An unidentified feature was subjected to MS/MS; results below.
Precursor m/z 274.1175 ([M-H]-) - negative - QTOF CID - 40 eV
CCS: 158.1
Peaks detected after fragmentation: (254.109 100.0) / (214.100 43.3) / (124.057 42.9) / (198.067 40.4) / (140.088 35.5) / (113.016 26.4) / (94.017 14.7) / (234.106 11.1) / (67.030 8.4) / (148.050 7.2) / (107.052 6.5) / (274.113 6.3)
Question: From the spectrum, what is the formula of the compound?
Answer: C12H16F3N3O
Question: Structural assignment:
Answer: CC1(C)CN(C(=O)c2cc[nH]n2)CCC1C(F)(F)F
